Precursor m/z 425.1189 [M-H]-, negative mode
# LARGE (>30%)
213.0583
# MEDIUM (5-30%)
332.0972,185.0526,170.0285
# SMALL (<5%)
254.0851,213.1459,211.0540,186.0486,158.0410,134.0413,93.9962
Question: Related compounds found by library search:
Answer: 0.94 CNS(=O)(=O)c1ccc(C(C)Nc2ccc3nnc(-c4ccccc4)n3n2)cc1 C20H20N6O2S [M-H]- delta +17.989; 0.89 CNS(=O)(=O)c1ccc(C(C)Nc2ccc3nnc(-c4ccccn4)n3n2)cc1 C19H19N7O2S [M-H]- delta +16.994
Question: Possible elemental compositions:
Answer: C20H19FN6O2S (-2.9 ppm), C15H14F4N10O (-6.2 ppm), C12H24Cl2N10OS (+6.9 ppm); 249 CHNOPSFCl formulas within 10 ppm
Question: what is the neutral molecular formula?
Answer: C20H19FN6O2S
Question: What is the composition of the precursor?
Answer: C20H18FN6O2S-
Question: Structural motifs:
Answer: sulfonamide, benzene ring, aryl fluoride
Question: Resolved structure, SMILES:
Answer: c1cc(S(=O)(=O)NC)ccc1C(C)Nc1ccc2nnc(-c3ccc(F)cc3)n2n1
Question: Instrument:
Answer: Bruker timsTOF Pro 2
Question: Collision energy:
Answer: 40 eV
Question: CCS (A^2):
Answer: 190.6
